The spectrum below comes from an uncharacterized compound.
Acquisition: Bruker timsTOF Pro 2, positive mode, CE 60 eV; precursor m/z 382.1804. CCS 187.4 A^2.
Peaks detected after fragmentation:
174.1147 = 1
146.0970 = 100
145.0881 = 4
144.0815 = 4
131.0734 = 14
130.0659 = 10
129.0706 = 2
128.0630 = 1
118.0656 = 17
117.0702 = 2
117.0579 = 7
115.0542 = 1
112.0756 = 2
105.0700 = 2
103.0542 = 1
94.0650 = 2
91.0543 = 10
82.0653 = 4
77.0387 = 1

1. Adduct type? [M+H]+
2. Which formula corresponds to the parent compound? C18H27N3O4S
3. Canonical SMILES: CN1CCCc2ccc(S(=O)(=O)N3CCC(C(=O)NCCO)CC3)cc21
